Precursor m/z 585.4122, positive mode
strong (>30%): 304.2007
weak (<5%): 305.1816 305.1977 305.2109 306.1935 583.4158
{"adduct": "[2M+Na]+", "formula": "C15H27N3O2", "instrument": "Bruker timsTOF Pro 2", "collision_energy": "20 eV", "ccs": "254.7"}
